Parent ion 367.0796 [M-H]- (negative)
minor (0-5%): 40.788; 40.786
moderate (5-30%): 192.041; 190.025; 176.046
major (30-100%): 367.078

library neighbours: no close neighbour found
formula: C16H12N6O5
fragments: 192.041 C8H6N3O3-, 190.025 C8H4N3O3-, 176.046 C8H6N3O2-
smiles: O=[N+]([O-])c1ccc2nc(COCc3nc4ccc([N+](=O)[O-])cc4[nH]3)[nH]c2c1
instrument: Orbitrap ID-X
collision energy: 20% (normalized)
